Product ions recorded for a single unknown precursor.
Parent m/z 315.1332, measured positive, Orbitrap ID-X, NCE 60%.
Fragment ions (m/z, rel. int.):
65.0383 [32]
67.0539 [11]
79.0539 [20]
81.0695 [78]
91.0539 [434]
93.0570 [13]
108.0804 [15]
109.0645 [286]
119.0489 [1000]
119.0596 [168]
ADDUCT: [M+H]+
FORMULA: C17H18N2O4
SMILES: Cc1ccc(C(=O)N2CCC(c3ocnc3C(=O)O)CC2)cc1
